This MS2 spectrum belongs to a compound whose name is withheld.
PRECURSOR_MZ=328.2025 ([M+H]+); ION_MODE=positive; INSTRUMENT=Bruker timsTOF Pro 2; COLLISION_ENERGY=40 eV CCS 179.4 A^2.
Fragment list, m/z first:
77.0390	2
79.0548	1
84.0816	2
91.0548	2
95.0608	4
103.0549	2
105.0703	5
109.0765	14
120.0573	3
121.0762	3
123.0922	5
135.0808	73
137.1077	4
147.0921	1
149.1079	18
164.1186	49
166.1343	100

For [M+H]+ the neutral molecule weighs 328.2025 - 1.0073 = 327.1952.
With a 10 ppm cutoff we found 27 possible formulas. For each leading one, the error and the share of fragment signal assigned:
C19H25N3O2 +1.7 ppm, 99%
C16H26FN3O3 -1.8 ppm, 99%
C12H22FN9O +6.4 ppm, 99%
Coverage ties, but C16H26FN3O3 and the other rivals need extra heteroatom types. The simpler C19H25N3O2 is right (+1.7 ppm; RDBE 9).
Breaking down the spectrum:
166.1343 C9H16N3+, loss of C10H10O2
164.1186 C9H14N3+, loss of C10H12O2
149.1079 C9H13N2+, loss of C10H13NO2
135.0808 C9H11O+, loss of C10H15N3O
109.0765 C6H9N2+, loss of C13H17NO2
Substructure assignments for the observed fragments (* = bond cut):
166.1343 *N1CCC(c2cc(C)n[nH]2)CC1
164.1186 *N1CCC(c2cc(C)n[nH]2)CC1
149.1079 *CCC(CC*)c1cc(C)n[nH]1
135.0808 *Cc1ccc(C)c(OC)c1
Formula C19H25N3O2 - structure COc1cc(CC(=O)N2CCC(c3cc(C)n[nH]3)CC2)ccc1C.
